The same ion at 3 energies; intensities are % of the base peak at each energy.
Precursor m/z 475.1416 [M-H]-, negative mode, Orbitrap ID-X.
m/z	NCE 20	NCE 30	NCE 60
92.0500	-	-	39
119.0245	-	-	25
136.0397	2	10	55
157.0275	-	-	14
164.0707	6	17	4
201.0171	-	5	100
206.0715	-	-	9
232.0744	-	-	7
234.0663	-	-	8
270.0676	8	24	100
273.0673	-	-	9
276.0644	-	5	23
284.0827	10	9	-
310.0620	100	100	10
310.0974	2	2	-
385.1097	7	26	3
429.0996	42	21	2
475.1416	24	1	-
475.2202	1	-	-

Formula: C25H21FN4O5
Assigned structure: CCOC(=O)c1ccccc1NC(=O)Cn1c(=O)n(Cc2ccc(F)cc2)c(=O)c2ncccc21
